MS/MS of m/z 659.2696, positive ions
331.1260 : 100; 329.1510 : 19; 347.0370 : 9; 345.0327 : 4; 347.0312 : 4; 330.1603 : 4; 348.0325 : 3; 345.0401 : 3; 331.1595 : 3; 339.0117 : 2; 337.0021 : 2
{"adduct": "[2M+Na]+", "neutral_mass": "318.1391", "formula": "C14H20F2N2O4", "rdbe": "5", "instrument": "Bruker timsTOF Pro 2", "collision_energy": "20 eV", "ccs": "235.1"}
